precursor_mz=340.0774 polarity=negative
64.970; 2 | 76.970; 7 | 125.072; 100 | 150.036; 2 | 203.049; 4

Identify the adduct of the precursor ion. [M-H]-
Exact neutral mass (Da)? 341.0846
Possible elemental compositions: C14H16FN3O4S (+0.4 ppm), C8H18F3N3O6S (-6.3 ppm), C14H17ClFN5S (-8.9 ppm); 82 CHNOPSFCl formulas within 10 ppm
Give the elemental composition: C14H16FN3O4S
Q: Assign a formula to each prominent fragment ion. 203.049 C7H11N2O3S-, 125.072 C6H9N2O-, 76.970 CHO2S-
Structure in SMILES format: CCCc1noc(CS(=O)(=O)CC(=O)Nc2cccc(F)c2)n1
Instrument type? Bruker timsTOF Pro 2
Energy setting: 40 eV
CCS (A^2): 174.0
